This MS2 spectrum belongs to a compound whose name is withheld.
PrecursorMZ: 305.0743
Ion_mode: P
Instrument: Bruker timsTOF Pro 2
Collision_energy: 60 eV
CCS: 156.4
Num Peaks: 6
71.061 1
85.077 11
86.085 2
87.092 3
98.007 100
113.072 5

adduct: [M+H]+
formula: C10H16N4O3S2
smiles: CS(=O)(=O)N1CCN(C(=O)NCc2nccs2)CC1
